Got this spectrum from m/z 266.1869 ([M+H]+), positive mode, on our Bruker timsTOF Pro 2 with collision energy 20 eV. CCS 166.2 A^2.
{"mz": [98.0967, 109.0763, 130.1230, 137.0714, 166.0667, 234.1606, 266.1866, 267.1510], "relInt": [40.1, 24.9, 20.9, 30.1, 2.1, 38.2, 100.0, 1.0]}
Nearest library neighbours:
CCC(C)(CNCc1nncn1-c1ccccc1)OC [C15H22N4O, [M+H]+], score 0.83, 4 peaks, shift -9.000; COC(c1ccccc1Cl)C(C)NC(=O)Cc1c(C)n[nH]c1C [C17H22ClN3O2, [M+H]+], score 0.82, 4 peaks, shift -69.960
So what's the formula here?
C14H23N3O2
Rings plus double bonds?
5
Inferred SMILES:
COC1CCCN(C(=O)Cc2c(C)n[nH]c2C)CC1
